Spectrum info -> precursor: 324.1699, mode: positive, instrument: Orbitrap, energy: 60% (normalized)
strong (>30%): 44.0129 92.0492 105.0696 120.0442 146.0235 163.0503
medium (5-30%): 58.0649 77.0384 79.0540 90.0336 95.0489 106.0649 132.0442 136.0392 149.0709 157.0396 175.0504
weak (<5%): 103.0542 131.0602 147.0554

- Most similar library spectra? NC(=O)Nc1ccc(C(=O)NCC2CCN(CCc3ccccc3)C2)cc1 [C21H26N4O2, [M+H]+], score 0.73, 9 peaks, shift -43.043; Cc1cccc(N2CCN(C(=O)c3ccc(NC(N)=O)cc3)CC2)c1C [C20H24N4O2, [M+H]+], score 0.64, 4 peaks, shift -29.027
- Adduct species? [M+H]+
- How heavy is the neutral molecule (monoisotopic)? 323.1634
- Which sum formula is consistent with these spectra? C19H21N3O2
- Annotate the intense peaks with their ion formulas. 146.0235 C8H4NO2+, 120.0442 C7H6NO+, 44.0129 CH2NO+
- SMILES: CC1(C)CN(C(=O)Nc2cccc(C(N)=O)c2)C1c1ccccc1
